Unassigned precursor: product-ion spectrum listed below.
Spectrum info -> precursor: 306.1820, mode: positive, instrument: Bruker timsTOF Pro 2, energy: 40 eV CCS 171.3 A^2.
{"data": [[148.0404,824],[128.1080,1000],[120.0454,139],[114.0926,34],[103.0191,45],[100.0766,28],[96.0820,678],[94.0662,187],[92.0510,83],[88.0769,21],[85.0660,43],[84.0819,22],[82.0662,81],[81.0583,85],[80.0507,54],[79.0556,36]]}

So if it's [M+H]+, the molecule itself is 306.1820 - 1.0073 = 305.1747 Da.
15 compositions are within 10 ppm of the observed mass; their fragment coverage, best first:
C16H23N3O3 +2.6 ppm, 96%
C11H24ClN7O +5.4 ppm, 91%
C13H24FN3O4 -1.2 ppm, 70%
C10H24N7O2P +5.9 ppm, 70%
With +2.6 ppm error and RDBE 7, C16H23N3O3 fits the fragments better than the alternatives.
Main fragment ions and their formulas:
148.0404 C8H6NO2+, loss of C8H18N2O
128.1080 C7H14NO+, loss of C9H10N2O2
120.0454 C7H6NO+, loss of C9H18N2O2
96.0820 C6H10N+, loss of C10H14N2O3
94.0662 C6H8N+, loss of C10H16N2O3
Pieces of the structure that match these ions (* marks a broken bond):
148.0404 *C(=O)c1cccc(C(N)=O)c1
128.1080 *CC1CC(OC)CN1C
120.0454 *c1cccc(C(N)=O)c1
96.0820 *CC1CC(*)CN1C
Structure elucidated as COC1CC(CN(C)C(=O)c2cccc(C(N)=O)c2)N(C)C1; its formula is C16H23N3O3.
